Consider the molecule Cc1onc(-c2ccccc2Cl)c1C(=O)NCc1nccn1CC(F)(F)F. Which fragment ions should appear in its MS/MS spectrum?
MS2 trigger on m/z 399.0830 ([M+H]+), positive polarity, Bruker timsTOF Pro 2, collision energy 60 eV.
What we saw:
strong (>30%): 150.0116 163.0489 178.0063
medium (5-30%): 111.0006 123.0006
weak (<5%): 114.0347
Collision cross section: 182.1
